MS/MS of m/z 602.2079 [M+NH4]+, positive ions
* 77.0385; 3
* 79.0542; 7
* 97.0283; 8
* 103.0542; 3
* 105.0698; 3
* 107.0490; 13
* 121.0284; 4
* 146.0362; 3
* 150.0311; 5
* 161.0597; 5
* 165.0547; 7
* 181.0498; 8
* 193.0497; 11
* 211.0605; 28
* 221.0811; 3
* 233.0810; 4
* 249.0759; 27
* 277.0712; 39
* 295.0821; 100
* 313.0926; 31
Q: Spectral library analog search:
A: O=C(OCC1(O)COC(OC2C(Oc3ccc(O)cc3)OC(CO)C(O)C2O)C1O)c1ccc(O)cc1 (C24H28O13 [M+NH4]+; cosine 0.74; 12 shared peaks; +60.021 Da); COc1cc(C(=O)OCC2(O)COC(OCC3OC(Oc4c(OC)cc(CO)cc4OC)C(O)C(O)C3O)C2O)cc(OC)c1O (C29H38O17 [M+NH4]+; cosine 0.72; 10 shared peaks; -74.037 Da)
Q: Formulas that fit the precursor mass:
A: C26H32O15 (-0.1 ppm), C15H31ClF6N8O5S (+1.7 ppm), C19H34FN8O6PS2 (-4.0 ppm); 399 CHNOPSFCl formulas within 5 ppm
Q: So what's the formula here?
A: C26H32O15
Q: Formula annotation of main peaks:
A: 313.0926 C14H17O8+, 295.0821 C14H15O7+, 277.0712 C14H13O6+, 249.0759 C13H13O5+, 211.0605 C10H11O5+
Q: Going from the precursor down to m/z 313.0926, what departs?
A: C12H19NO7
Q: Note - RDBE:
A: 11
Q: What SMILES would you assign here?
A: COc1cc(C(=O)OCC2(O)COC(OC3C(Oc4ccc(O)cc4)OC(CO)C(O)C3O)C2O)cc(OC)c1O
Q: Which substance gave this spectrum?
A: Seguinoside F
Q: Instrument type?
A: Orbitrap ID-X, MSn scans merged into one pseudo-MS2
Q: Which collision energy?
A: NCE 15/20/40/60 merged
